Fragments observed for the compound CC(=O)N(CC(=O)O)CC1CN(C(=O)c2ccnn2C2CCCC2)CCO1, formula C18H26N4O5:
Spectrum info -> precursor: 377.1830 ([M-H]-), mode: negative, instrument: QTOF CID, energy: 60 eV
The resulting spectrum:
67.0312  999 (C3H3N2-);
72.0458  798 (C3H6NO-);
74.0251  68 (C2H4NO2-);
86.0248  130 (C3H4NO2-);
86.0627  65 (C4H8NO-);
92.0500  24 (C6H6N-);
97.0172  33;
108.0823  806 (C7H10N-);
110.0604  47 (C6H8NO-);
135.0913  183 (C8H11N2-);
136.0552  23 (C8H8O2-);
154.0613  110 (C6H8N3O2-);
179.0811  30;
179.0870  24;
222.1285  22
CCS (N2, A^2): 187.5
